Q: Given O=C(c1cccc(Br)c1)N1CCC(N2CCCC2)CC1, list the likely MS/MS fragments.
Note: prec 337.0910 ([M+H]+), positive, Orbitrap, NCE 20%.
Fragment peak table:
(337.0903,100) (266.0174,16) (182.9441,10) (153.1384,17) (84.0806,8)
